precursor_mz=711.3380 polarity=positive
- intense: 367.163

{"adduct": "[2M+Na]+", "neutral_mass": "344.1736", "formula": "C19H24N2O4", "fragments": "367.163 C19H24N2NaO4+", "instrument": "Bruker timsTOF Pro 2", "collision_energy": "20 eV", "ccs": "250.9"}
